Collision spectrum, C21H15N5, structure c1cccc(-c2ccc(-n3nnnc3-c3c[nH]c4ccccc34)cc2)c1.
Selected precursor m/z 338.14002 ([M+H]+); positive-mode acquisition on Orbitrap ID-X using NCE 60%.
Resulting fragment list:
mz,intensity,formula
141.06989,100,
167.07312,51,
168.08099,36,
310.13448,23,
295.12374,22,
152.06216,11,C12H8+
116.04945,11,C8H6N+
194.08410,10,
143.06046,9,
131.06038,9,
309.12682,8,
153.07001,7,C12H9+
115.05426,7,
166.06536,7,
282.11597,6,
283.12349,5,
